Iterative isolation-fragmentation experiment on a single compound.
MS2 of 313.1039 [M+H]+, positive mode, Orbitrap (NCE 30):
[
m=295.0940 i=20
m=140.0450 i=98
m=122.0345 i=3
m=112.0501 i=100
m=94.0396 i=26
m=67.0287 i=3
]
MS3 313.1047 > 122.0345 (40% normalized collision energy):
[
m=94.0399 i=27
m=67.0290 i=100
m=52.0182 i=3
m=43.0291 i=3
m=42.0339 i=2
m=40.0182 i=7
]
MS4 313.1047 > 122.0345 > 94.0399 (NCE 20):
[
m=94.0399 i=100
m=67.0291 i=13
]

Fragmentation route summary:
C14H13N6O3+ -(C9H9N3O2)-> C5H4N3O+ -(CO)-> C4H4N3+
{"formula": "C14H12N6O3", "smiles": "Nc1nccnc1C(=O)Nc1cccc(N2C(=O)CNC2=O)c1"}
